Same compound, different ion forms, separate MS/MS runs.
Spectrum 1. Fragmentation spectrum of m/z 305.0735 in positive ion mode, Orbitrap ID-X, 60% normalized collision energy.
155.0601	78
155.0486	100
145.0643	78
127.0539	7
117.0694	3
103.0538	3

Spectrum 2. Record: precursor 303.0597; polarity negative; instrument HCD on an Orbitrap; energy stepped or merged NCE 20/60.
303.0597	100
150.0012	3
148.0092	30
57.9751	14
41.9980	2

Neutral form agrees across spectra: 304.0662 from 305.0735 as [M+H]+, 304.0670 from 303.0597 as [M-H]-.
1. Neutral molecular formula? C18H12N2OS
2. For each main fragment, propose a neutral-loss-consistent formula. from the [M-H]- precursor, 148.0092 C7H4N2S-
3. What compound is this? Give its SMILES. O=C(Nc1nc2ccccc2s1)c1ccc2ccccc2c1
